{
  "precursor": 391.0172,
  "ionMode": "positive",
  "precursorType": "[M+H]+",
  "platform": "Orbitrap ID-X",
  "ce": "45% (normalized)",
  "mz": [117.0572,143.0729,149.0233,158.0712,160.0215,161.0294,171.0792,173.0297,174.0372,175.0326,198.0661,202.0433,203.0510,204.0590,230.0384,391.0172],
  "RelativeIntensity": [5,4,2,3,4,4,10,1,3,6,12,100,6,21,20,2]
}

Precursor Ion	C17H13Cl2N4OS+
Formula	C17H12Cl2N4OS
Smiles	O=C(CSc1ccc(-c2cccnc2)nn1)Nc1cc(Cl)ccc1Cl
